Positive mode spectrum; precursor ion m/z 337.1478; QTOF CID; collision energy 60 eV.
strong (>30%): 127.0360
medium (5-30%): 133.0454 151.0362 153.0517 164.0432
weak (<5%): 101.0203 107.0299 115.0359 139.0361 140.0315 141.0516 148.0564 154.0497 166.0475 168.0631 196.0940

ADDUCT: [M+H]+
FORMULA: C16H18F2N4O2
FRAGMENTS: 164.0432 C10H6F2+, 153.0517 C9H7F2+, 151.0362 C9H5F2+, 140.0315 C7H4F2N+, 127.0360 C7H5F2+
SMILES: Cc1nc(CNC(=O)N2CCCCC2c2ccc(F)cc2F)no1
